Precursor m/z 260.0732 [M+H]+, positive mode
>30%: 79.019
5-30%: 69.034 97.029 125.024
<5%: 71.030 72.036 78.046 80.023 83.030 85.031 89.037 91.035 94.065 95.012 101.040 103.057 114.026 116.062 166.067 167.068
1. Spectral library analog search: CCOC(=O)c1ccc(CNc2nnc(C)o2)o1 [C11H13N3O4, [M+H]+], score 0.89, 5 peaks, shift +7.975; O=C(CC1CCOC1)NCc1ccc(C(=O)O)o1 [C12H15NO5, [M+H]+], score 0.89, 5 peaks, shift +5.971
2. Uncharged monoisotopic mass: 259.0656
3. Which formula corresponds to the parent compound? C11H11F2NO4
4. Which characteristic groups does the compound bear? carboxylic acid, amide, furan
5. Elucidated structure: CC1(C(=O)NCc2ccc(C(=O)O)o2)CC1(F)F
6. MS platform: Bruker timsTOF Pro 2
7. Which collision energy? 60 eV
8. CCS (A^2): 158.8
